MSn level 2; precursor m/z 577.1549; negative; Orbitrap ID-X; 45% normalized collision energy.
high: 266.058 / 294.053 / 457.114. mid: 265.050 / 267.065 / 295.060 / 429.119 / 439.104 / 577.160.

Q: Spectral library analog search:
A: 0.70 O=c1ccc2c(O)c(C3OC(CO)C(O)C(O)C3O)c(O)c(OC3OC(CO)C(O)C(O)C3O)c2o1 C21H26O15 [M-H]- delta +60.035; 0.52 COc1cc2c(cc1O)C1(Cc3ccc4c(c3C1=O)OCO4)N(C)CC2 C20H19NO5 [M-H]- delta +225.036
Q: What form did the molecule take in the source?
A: [M-H]-
Q: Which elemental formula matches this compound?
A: C27H30O14
Q: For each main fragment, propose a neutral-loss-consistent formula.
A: 457.114 C23H21O10-; 439.104 C23H19O9-; 429.119 C22H21O9-; 295.060 C17H11O5-; 294.053 C17H10O5-; 267.065 C16H11O4-; 266.058 C16H10O4-; 265.050 C16H9O4-
Q: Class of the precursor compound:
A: Isoflavonoids
Q: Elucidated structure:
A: O=c1c(-c2ccc(OC3OC(CO)C(O)C(O)C3O)cc2)coc2c(C3OC(CO)C(O)C(O)C3O)c(O)ccc12
